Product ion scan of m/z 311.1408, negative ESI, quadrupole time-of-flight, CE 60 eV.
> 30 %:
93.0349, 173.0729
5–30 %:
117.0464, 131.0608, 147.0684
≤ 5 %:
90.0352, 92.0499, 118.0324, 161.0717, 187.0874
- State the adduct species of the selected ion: [M-H]-
- What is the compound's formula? C18H20N2O3
- What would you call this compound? N-(2-phenoxyethyl)-3-propanamidobenzamide
- Output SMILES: CCC(=O)Nc1cccc(C(=O)NCCOc2ccccc2)c1
